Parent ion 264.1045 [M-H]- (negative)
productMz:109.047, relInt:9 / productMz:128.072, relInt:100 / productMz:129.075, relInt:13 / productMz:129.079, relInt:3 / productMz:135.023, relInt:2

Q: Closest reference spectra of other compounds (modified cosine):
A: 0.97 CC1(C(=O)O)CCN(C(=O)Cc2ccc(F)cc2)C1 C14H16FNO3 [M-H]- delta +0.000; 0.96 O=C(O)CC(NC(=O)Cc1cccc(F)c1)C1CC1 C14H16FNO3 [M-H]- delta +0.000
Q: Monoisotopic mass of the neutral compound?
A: 265.1114
Q: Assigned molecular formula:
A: C14H16FNO3
Q: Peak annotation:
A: 128.072 C6H10NO2-, 109.047 C7H6F-
Q: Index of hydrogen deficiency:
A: 7
Q: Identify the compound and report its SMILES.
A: O=C(Cc1cccc(F)c1)NC1(C(=O)O)CCCC1
Q: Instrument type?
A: Bruker timsTOF Pro 2
Q: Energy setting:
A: 60 eV
Q: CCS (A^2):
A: 165.7
